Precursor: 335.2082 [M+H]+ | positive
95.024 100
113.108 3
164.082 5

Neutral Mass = 334.2005
Formula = C17H26N4O3
Fragments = 164.082 C8H10N3O+; 95.024 C4H3N2O+
Groups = carboxylic acid, amide, tertiary amine, piperazine, pyrazole
Smiles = CC(CC(=O)O)N1CCN(C(=O)c2ccnn2C2CCCC2)CC1
Instrument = Bruker timsTOF Pro 2
Collision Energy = 60 eV
Ccs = 186.5
